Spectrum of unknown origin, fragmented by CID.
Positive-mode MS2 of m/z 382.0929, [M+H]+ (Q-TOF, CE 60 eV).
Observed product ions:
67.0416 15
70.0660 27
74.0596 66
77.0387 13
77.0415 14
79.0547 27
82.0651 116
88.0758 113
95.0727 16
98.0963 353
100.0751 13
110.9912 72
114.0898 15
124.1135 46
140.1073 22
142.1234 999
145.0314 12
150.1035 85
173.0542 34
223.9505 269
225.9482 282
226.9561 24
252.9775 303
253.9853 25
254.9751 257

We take [M+H]+, so the intact neutral weighs 382.0929 - 1.0073 = 381.0856 Da.
Elemental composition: C17H21BrFN3O, +1.1 ppm, RDBE 8.
Here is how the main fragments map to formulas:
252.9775 C10H7BrFN2+, loss of C7H15NO
223.9505 C9H4BrFN+, loss of C8H18N2O
142.1234 C8H16NO+, loss of C9H6BrFN2
98.0963 C6H12N+, loss of C11H10BrFN2O
88.0758 C4H10NO+, loss of C13H12BrFN2
82.0651 C5H8N+, loss of C12H14BrFN2O
74.0596 C3H8NO+, loss of C14H14BrFN2
Candidate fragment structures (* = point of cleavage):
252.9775 *CNc1ccc2cc(Br)c(F)cc2n1
223.9505 *c1ccc2cc(Br)c(F)cc2n1
142.1234 *CC1CCN(CCO)CC1
82.0651 *C1CCN(*)CC1
So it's OCCN1CCC(CNc2ccc3cc(Br)c(F)cc3n2)CC1, which fits C17H21BrFN3O.
